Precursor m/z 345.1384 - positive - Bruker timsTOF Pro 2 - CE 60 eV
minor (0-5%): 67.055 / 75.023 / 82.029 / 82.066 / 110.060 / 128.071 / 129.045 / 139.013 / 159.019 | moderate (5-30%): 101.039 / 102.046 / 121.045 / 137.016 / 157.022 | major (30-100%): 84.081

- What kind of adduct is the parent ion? [M+H]+
- Ion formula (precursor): C16H23ClFN2O3+
- Do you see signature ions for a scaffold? 84.081 = tetrahydropyridinium (piperidine type)
- Predicted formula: C16H22ClFN2O3
- Moieties: alcohol; urea; benzene ring; piperidine; aryl fluoride; aryl chloride
- What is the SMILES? CC(NC(=O)N1CCCC(OCCO)C1)c1c(F)cccc1Cl
